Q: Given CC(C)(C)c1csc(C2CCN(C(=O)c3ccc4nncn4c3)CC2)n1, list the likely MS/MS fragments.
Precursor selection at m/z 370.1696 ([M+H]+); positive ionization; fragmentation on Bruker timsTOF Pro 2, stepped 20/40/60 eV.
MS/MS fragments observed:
**+++, above 30% of base peak** 370.170 [C19H24N5OS+], 146.035 [C7H4N3O+]
**++, 5-30%** 354.138 [C18H20N5OS+], 148.051 [C7H6N3O+], 142.069 [C7H12NS+], 120.056 [C6H6N3+], 119.024, 96.056
**+, below 5%** 223.127 [C12H19N2S+], 118.040 [C6H4N3+], 93.045, 91.029, 82.065 [C5H8N+]
CCS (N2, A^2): 199.6
